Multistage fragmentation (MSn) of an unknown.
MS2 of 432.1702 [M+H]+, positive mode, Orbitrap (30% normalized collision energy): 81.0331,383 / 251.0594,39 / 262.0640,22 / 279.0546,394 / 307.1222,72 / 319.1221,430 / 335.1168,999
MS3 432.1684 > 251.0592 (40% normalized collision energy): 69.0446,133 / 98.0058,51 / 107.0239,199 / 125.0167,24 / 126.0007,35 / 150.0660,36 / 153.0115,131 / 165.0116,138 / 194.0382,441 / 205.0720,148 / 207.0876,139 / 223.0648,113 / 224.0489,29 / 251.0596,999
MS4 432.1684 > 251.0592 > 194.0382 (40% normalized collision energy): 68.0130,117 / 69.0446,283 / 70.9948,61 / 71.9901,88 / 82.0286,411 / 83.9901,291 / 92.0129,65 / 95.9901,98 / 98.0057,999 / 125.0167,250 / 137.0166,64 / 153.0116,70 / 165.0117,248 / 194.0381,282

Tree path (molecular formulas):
C20H26N5O4S+ -(C10H15NO2)-> C10H11N4O2S+
Q: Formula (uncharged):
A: C20H25N5O4S
Q: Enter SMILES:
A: Cn1c(=O)c2c(SCC(=O)NCc3ccco3)nc(CC(C)(C)C)nc2n(C)c1=O
